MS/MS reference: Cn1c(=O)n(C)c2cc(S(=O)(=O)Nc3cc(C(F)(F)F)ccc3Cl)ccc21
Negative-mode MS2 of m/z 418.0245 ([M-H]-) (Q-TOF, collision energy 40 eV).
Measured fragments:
large [> 30 %]	418.0260,193.9996
medium [5–30 %]	303.0637,192.9911,339.0396,367.0246,288.0401
small [≤ 5 %]	158.0224,403.0020,157.0140,382.0480,162.0432
